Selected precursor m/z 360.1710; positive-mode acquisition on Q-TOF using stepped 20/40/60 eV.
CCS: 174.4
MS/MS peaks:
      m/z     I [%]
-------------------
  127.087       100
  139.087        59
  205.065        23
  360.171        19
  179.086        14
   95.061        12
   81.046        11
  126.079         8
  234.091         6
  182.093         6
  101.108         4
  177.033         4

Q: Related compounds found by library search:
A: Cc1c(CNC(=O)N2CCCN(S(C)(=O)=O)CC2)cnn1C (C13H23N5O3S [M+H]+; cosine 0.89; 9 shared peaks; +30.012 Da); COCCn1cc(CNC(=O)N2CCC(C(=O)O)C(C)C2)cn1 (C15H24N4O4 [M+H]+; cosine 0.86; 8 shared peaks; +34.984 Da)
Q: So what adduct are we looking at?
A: [M+H]+
Q: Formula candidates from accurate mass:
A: C15H26F4NO2P (0.0 ppm), C14H25N5O4S (+2.8 ppm), C14H25F4N3OS (-4.8 ppm), C18H17N9 (+8.4 ppm), C17H19F2N7 (-9.1 ppm); 65 CHNOPSFCl formulas within 10 ppm
Q: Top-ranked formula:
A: C14H25N5O4S
Q: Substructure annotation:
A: methoxy, sulfonamide, urea, pyrazole
Q: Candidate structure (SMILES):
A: COCCn1cc(CNC(=O)N2CCCN(S(C)(=O)=O)CC2)cn1
